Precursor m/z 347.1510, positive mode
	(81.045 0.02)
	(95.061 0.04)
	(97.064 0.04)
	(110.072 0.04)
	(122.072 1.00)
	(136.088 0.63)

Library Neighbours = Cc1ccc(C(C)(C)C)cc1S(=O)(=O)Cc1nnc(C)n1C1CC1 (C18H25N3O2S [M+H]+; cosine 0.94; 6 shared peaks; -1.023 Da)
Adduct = [M+H]+
Formula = C20H18N4O2
Groups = nitrile; benzene ring
Smiles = Cc1nnc(COc2ccc(Oc3ccc(C#N)cc3)cc2)n1C1CC1
Instrument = Bruker timsTOF Pro 2
Collision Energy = 40 eV
Ccs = 198.1
